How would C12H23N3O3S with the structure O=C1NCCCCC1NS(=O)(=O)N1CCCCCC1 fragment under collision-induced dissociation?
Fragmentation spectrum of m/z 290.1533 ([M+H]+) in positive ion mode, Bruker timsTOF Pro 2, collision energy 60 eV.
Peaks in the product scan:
(70.0651, 49) = C4H8N+
(82.0652, 91) = C5H8N+
(83.0855, 69) = C6H11+
(84.0808, 354) = C5H10N+
(94.0651, 97) = C6H8N+
(100.1122, 999) = C6H14N+
(111.0924, 145) = C6H11N2+
(163.0533, 36) = C5H11N2O2S+
